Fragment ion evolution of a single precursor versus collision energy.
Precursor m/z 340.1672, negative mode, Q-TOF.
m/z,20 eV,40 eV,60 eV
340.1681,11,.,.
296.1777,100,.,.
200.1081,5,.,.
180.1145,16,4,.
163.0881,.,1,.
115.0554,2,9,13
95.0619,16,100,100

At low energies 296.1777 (C18H22N3O-) dominates the spectrum; 95.0619 (C5H7N2-) does so at high energies.
Precursor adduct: [M-H]-
Fragment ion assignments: 296.1777 C18H22N3O-; 180.1145 C9H14N3O-; 115.0554 C9H7-; 95.0619 C5H7N2-
What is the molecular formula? C19H23N3O3
Structure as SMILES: Cc1cc(C)n(C(C)CC(=O)NC2CC(C(=O)O)c3ccccc32)n1
